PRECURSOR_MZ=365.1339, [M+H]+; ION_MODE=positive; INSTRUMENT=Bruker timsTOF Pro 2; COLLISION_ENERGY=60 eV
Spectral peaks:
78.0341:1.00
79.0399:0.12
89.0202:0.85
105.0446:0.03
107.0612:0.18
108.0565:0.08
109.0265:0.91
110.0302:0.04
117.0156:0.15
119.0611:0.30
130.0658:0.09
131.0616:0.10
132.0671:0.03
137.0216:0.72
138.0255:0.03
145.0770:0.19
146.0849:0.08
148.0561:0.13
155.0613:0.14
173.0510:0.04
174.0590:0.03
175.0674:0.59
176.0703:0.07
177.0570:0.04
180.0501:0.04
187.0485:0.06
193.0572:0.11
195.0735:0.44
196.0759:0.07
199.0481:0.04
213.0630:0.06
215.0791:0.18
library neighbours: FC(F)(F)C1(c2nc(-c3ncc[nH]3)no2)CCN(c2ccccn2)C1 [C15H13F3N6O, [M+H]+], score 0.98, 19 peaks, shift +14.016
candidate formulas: C16H15F3N6O (+1.9 ppm), C12H23F3N2O5S (-3.7 ppm), C14H20N8S2 (+3.8 ppm), C16H29O3PS2 (-8.1 ppm); 114 CHNOPSFCl formulas within 10 ppm
formula: C16H15F3N6O
fragments: 109.0265 C4H4F3+, 89.0202 C4H3F2+, 78.0341 C5H4N+
name: 2-{3-[3-(1-methyl-1H-pyrazol-4-yl)-1,2,4-oxadiazol-5-yl]-3-(trifluoromethyl)pyrrolidin-1-yl}pyridine
smiles: Cn1cc(-c2noc(C3(C(F)(F)F)CCN(c4ccccn4)C3)n2)cn1
